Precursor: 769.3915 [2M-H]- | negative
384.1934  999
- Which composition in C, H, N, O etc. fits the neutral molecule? C21H27N3O4
- Instrument: Bruker timsTOF Pro 2
- Collision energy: stepped 20/40/60 eV
- Collision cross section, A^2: 280.0
